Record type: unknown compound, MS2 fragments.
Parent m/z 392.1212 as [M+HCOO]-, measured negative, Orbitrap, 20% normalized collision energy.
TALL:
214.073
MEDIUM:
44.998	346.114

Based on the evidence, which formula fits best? C15H17N5O5. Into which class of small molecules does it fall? Nucleosides, nucleotides, and analogues / Purine nucleosides. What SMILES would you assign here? OCC1OC(n2cnc3c(NCc4ccco4)ncnc32)C(O)C1O. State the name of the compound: Kinetin riboside.
